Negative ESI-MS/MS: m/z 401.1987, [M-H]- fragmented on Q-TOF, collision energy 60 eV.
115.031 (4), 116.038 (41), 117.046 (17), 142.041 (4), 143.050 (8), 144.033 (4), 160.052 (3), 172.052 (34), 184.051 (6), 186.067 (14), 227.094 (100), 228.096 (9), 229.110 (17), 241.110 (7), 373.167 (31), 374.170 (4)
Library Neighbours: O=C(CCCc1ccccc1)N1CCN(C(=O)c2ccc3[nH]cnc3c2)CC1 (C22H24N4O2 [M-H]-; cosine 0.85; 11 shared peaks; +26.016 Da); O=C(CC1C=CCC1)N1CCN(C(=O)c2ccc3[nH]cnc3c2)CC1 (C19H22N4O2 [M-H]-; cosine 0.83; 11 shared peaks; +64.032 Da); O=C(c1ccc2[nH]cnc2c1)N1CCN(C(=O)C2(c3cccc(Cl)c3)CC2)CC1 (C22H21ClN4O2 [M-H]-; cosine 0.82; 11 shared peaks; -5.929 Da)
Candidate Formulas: C21H35FO2S2 (-0.7 ppm), C24H26N4O2 (+1.0 ppm), C17H32F2O8 (-1.4 ppm), C9H24F6N10O (+5.2 ppm); 91 CHNOPSFCl formulas within 10 ppm
Formula: C24H26N4O2
Groups: amide; benzene ring; piperazine; imidazole
Smiles: Cc1ccccc1C1(C(=O)N2CCN(C(=O)c3ccc4[nH]cnc4c3)CC2)CCC1
